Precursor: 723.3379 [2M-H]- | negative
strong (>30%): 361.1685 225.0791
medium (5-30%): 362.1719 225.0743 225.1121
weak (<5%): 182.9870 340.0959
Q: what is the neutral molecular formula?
C21H22N4O2
Peak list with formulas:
361.1685 C21H21N4O2-; 225.0791 C12H9N4O-
Candidate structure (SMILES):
COCc1cccc(CC(=O)Nc2cccc(-c3nc(C4CC4)n[nH]3)c2)c1
Record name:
N-[3-(3-cyclopropyl-1H-1,2,4-triazol-5-yl)phenyl]-2-[3-(methoxymethyl)phenyl]acetamide
Which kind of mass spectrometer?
Bruker timsTOF Pro 2
Energy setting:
stepped 20/40/60 eV
CCS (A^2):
270.0
